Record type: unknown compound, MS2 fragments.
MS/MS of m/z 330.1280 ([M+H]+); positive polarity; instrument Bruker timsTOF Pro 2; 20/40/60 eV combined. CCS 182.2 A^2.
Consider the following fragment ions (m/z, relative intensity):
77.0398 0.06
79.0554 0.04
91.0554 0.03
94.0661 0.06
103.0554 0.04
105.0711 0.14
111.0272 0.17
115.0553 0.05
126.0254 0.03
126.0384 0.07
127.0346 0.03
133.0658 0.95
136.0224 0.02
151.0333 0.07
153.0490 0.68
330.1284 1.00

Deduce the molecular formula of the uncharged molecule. C17H19N3O2S
Compound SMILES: Nc1nc2c(s1)CC(NC(=O)C1OCCc3ccccc31)CC2
